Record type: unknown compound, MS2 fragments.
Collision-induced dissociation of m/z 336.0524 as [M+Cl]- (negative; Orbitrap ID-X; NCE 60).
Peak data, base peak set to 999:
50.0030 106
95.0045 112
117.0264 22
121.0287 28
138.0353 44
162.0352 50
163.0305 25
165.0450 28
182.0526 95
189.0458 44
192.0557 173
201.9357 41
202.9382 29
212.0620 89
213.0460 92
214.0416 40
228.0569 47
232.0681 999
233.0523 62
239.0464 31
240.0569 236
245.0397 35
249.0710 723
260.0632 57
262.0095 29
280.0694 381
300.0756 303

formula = C13H11F4N3O
smiles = Cc1nc(Nc2ccc(OC(F)F)cc2)cc(C(F)F)n1
